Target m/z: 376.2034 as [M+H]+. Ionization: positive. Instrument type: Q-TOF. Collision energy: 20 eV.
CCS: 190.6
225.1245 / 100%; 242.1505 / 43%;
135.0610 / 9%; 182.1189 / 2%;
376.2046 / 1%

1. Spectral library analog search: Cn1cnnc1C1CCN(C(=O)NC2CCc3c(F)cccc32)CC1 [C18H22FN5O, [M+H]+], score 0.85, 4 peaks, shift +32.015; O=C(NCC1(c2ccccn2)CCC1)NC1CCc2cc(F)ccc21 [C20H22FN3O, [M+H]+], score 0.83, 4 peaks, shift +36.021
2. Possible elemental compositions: C12H28ClF2N7O2 (0.0 ppm), C20H26FN3O3 (+0.8 ppm), C18H26ClN7 (+6.1 ppm), C13H29N9S2 (-7.0 ppm); 59 CHNOPSFCl formulas within 10 ppm
3. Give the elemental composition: C20H26FN3O3
4. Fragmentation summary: 242.1505 C11H20N3O3+, 225.1245 C11H17N2O3+, 135.0610 C9H8F+
5. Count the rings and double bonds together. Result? 9
6. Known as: N-(4-fluoro-2,3-dihydro-1H-inden-1-yl)-4-(morpholine-4-carbonyl)piperidine-1-carboxamide
7. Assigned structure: O=C(NC1CCc2c(F)cccc21)N1CCC(C(=O)N2CCOCC2)CC1
